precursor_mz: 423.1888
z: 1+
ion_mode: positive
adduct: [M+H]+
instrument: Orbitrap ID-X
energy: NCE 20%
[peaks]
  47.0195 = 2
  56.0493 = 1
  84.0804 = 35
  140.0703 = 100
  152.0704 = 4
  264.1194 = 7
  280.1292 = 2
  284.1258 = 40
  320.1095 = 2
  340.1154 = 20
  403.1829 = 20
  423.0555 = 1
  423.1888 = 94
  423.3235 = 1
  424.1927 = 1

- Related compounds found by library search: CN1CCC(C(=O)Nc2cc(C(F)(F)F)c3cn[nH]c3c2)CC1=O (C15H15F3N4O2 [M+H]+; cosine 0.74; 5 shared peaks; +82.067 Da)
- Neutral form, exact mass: 422.1817
- Which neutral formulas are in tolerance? C22H25F3N2O3 (-0.5 ppm), C13H28F2N4O9 (-2.2 ppm), C17H23FN8O4 (-2.6 ppm), C16H31Cl2F3N4O (-2.8 ppm); 83 CHNOPSFCl formulas within 5 ppm
- Which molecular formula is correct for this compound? C22H25F3N2O3
- Assigned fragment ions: 403.1829 C22H25F2N2O3+, 284.1258 C15H17F3NO+, 264.1194 C15H16F2NO+, 152.0704 C8H10NO2+, 140.0703 C7H10NO2+, 84.0804 C5H10N+
- Hallmark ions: 84.0804 = tetrahydropyridinium (piperidine type)
- Determine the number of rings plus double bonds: 10
- Elucidated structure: Cc1cc(OC2CCN(C(=O)CCc3ccc(C(F)(F)F)cc3)CC2)cc(=O)n1C
